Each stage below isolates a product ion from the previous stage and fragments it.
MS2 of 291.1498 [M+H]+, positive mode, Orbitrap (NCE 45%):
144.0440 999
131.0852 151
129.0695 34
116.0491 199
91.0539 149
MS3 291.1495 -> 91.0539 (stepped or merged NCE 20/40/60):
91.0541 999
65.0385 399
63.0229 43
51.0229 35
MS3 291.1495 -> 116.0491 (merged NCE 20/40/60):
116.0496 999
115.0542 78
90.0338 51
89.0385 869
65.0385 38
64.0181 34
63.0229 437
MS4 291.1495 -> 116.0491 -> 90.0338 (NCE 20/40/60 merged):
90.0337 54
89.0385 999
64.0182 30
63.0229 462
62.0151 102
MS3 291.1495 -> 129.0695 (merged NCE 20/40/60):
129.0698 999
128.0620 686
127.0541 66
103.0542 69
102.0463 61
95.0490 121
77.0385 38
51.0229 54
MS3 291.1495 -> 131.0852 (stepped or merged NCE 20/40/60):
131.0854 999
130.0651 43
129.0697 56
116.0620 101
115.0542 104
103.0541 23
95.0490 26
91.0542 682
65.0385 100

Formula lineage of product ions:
C19H19N2O+ -(C12H12N2O)-> C7H7+
C19H19N2O+ -(C11H13NO)-> C8H6N+ -(C2H2)-> C6H4N+
C19H19N2O+ -(C9H10N2O)-> C10H9+
C19H19N2O+ -(C9H8N2O)-> C10H11+
Question: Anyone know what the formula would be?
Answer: C19H18N2O
Question: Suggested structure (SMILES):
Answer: Cc1c(C#N)cccc1C(=O)N1CCC(c2ccccc2)C1
